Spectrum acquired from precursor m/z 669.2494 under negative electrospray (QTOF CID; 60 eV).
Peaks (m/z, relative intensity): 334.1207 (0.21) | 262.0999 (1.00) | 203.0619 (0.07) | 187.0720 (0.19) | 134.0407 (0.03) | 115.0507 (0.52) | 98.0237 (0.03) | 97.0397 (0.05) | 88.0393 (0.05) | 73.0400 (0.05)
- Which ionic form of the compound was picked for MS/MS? [2M-H]-
- Provide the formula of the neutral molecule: C16H18FN3O4
- Fragmentation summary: 334.1207 C16H17FN3O4-, 262.0999 C13H13FN3O2-, 187.0720 C7H11N2O4-, 134.0407 C8H5FN-, 115.0507 C4H7N2O2-, 97.0397 C4H5N2O-, 88.0393 C3H6NO2-
- Suggested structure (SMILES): CC(=O)NC(Cc1c[nH]c2cc(F)ccc12)C(=O)NCCC(=O)O
- Assigned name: 3-[2-acetamido-3-(6-fluoro-1H-indol-3-yl)propanamido]propanoic acid
